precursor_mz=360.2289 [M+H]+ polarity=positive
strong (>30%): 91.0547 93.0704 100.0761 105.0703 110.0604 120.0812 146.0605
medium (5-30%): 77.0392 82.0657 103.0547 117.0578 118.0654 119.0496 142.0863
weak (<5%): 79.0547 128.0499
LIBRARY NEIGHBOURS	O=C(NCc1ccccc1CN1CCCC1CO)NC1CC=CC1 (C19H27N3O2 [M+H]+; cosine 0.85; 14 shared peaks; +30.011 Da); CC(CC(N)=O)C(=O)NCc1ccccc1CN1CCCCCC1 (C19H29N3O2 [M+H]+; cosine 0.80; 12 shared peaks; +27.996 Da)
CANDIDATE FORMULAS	C20H29N3O3 (+2.0 ppm), C14H31F2N3O5 (-4.3 ppm), C20H29F4N (-5.5 ppm), C17H31ClFN5 (-10.0 ppm); 28 CHNOPSFCl formulas within 10 ppm
FORMULA	C20H29N3O3
DIAGNOSTIC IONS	91.0547 = benzyl/tropylium, 77.0392 = phenyl
SMILES	CC(=O)N1CCCC(O)(C(=O)NCc2ccccc2CN2CCCC2)C1
INSTRUMENT	Bruker timsTOF Pro 2
COLLISION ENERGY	60 eV
CCS	184.4
